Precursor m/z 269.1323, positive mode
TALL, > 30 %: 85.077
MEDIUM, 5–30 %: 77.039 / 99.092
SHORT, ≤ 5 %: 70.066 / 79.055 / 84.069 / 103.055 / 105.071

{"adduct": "[M+H]+", "formula": "C13H20N2O2S", "fragments": "99.092 C5H11N2+; 85.077 C4H9N2+; 77.039 C6H5+", "diagnostic_ions": "77.039 = phenyl", "smiles": "CCc1ccccc1S(=O)(=O)N1CCNCC1C", "instrument": "Bruker timsTOF Pro 2", "collision_energy": "60 eV", "ccs": "161.2"}
